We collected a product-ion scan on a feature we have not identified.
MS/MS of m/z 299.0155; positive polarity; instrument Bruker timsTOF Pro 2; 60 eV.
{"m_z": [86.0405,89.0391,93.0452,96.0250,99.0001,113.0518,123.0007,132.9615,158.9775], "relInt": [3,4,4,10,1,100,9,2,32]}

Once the [M+H]+ adduct is accounted for, M = 299.0155 - 1.0073 = 298.0082 Da.
formula_candidates=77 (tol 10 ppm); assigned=C13H9Cl2FN2O; error=+2.1 ppm; rdbe=9
Formulas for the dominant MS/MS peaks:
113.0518 C5H6FN2+, loss of C8H4Cl2O
96.0250 C5H3FN+, loss of C8H7Cl2NO
93.0452 C5H5N2+, loss of C8H5Cl2FO
89.0391 C7H5+, loss of C6H5Cl2FN2O
Each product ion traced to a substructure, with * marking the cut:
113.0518 *Nc1ccncc1F
96.0250 *c1ccncc1F
93.0452 *Nc1ccncc1*
The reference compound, O=C(Cc1ccc(Cl)cc1Cl)Nc1ccncc1F, has the formula C13H9Cl2FN2O.
